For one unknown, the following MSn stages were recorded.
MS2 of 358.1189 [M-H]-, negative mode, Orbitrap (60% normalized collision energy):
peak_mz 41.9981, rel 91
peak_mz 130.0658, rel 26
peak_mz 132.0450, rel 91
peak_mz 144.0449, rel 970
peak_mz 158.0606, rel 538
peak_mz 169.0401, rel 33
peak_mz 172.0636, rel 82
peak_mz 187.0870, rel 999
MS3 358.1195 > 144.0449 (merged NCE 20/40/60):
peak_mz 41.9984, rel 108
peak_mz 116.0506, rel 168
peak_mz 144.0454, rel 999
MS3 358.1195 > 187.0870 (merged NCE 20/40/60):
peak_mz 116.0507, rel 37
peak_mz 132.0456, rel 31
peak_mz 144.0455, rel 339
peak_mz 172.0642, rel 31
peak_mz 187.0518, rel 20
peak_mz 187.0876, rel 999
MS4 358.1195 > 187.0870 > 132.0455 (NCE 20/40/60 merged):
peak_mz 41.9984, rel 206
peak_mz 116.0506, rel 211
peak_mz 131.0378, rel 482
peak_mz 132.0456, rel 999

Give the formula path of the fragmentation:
C21H16N3O3- -(C12H10N2O2)-> C9H6NO-
C21H16N3O3- -(C10H5NO2)-> C11H11N2O- -(C3H5N)-> C8H6NO-
formula	C21H17N3O3
smiles	O=C(c1c[nH]c(=O)c2ccccc12)N1CCC2(C1)C(=O)Nc1ccccc12
